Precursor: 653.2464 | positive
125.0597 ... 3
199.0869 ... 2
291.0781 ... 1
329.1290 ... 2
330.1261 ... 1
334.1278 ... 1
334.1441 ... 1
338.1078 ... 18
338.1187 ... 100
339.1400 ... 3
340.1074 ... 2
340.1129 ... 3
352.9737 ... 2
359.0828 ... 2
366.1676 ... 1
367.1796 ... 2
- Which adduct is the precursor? [2M+Na]+
- Mass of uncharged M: 315.1293
- Determine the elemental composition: C18H21NO2S
- Peak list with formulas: 338.1187 C18H21NNaO2S+
- What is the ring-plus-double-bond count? 9
- Structural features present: amide; methoxy; thioether; benzene ring
- Resolved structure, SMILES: N(C(=O)C(C)Sc1ccc(OC)cc1)C(C)c1ccccc1
- Instrument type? Bruker timsTOF Pro 2
- Collision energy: 40 eV
- Collision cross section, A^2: 247.8
